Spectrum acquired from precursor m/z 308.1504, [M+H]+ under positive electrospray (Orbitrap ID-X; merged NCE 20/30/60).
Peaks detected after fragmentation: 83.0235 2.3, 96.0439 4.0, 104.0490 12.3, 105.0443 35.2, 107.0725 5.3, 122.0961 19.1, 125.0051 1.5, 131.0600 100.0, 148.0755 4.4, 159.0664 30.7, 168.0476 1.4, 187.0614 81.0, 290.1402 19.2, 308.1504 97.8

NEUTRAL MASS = 307.1433
FORMULA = C17H17N5O
FRAGMENTS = 290.1402 C17H16N5+; 187.0614 C9H7N4O+; 159.0664 C8H7N4+; 122.0961 C8H12N+; 104.0490 C7H6N+
NEUTRAL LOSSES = H2O (water) to 290.1402
SMILES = Cc1cc(C)cc(NC(=O)Cc2nc(-c3ccccn3)n[nH]2)c1
NAME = N~1~-(3,5-DIMETHYLPHENYL)-2-[3-(2-PYRIDYL)-1H-1,2,4-TRIAZOL-5-YL]ACETAMIDE
